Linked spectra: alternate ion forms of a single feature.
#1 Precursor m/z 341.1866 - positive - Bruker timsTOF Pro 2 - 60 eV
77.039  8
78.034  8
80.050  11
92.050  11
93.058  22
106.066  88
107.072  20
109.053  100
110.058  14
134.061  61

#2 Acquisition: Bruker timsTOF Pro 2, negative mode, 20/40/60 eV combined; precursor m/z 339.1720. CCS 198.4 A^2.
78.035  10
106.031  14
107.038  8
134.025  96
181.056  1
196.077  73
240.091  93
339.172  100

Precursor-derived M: 340.1793 from 341.1866 as [M+H]+, 340.1793 from 339.1720 as [M-H]-.
Question: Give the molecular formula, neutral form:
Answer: C20H24N2O3
Question: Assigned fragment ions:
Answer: from the [M-H]- precursor, 240.091 C14H12N2O2-, 134.025 C7H4NO2-, 107.038 C6H5NO-, 106.031 C6H4NO-, 78.035 C5H4N-
Question: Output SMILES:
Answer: O=C(CCc1cccnc1)Nc1ccc(OCC2CCOCC2)cc1
Question: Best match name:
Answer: N-{4-[(oxan-4-yl)methoxy]phenyl}-3-(pyridin-3-yl)propanamide
